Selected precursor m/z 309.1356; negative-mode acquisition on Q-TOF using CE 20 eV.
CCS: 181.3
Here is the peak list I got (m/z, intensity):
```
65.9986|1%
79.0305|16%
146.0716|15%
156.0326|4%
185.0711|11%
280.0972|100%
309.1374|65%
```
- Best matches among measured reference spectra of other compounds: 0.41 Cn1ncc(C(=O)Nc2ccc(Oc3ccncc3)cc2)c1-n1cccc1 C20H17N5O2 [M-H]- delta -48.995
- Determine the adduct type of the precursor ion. [M-H]-
- What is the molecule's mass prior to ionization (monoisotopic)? 310.1430
- Candidate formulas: C17H18N4O2 (-0.3 ppm), C9H20ClFN8O (-1.2 ppm), C9H22N6O4S (+1.8 ppm), C11H23ClN4O4 (+6.8 ppm); 32 CHNOPSFCl formulas within 10 ppm
- Molecular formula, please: C17H18N4O2
- Groups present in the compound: amide, benzene ring, pyrazole
- Canonical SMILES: c1(C(=O)Nc2ccc(OCC)cc2)cnn(C)c1-n1cccc1
